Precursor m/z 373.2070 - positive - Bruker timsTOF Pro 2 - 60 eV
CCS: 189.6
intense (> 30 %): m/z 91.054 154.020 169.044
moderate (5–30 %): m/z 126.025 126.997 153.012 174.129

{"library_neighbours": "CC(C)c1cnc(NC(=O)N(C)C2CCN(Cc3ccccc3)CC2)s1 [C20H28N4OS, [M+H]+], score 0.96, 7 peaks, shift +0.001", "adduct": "[M+H]+", "formula": "C20H28N4OS", "fragments": "169.044 C7H9N2OS+, 154.020 C6H6N2OS+, 91.054 C7H7+", "smiles": "CC(C)c1cnc(NC(=O)N(C)CC2CCN(Cc3ccccc3)C2)s1"}
